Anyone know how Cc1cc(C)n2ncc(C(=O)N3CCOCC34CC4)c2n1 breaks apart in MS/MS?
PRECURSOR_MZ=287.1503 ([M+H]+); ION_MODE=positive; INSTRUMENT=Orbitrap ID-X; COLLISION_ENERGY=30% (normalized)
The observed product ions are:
strong (>30%): 192.077
medium (5-30%): 72.080 [C4H10N+] 174.066 [C9H8N3O+]
weak (<5%): 98.060 [C5H8NO+] 98.096 [C6H12N+] 216.077 [C11H10N3O2+]
